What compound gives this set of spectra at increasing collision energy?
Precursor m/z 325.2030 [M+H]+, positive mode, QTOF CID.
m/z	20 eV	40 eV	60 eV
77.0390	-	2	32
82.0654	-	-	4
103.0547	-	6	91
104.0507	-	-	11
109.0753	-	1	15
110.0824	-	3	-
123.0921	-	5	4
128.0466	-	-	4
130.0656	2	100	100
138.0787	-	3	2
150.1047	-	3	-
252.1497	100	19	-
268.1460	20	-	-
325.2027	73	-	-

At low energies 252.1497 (C16H18N3+) dominates the spectrum; 130.0656 (C9H8N+) does so at high energies.
{"formula": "C19H24N4O", "smiles": "C1COCC(c2c(C)nn(Cc3ccc(C#N)c(C)c3)c2C)N1C"}
